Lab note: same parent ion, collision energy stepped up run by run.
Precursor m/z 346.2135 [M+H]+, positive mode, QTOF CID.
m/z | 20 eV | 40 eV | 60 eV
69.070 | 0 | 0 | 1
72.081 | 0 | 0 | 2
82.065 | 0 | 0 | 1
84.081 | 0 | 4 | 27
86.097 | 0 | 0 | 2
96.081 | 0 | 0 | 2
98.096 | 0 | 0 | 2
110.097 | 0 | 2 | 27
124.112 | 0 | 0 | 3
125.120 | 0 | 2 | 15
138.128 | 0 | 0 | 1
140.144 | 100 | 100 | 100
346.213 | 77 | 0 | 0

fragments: 140.144 C9H18N+, 125.120 C8H15N+, 110.097 C7H12N+, 84.081 C5H10N+
formula: C19H27N3O3
smiles: C1CCCN(C(C(=O)Nc2ccc3c(c2)NC(=O)C(C)O3)C(C)C)C1
name: 3-methyl-N-(2-methyl-3-oxo-3,4-dihydro-2H-1,4-benzoxazin-6-yl)-2-(piperidin-1-yl)butanamide
